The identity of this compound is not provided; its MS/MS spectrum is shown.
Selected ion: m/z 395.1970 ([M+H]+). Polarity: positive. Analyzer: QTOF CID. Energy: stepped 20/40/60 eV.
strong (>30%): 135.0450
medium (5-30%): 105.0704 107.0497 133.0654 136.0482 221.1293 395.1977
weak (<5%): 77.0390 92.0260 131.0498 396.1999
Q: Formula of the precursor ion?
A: C23H27N2O4+
Q: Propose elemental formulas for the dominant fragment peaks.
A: 221.1293 C12H17N2O2+; 135.0450 C8H7O2+; 133.0654 C9H9O+
Q: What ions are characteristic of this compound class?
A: 135.0450 = methylenedioxybenzyl or methoxybenzoyl; 77.0390 = phenyl
Q: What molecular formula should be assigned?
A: C23H26N2O4
Q: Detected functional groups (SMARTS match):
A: amide, methoxy, benzene ring, piperazine
Q: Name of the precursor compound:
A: 2-(3,4-dihydro-2H-1-benzopyran-4-yl)-1-[4-(4-methoxybenzoyl)piperazin-1-yl]ethan-1-one
Q: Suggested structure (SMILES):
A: C1CN(C(=O)CC2CCOc3ccccc32)CCN1C(=O)c1ccc(OC)cc1
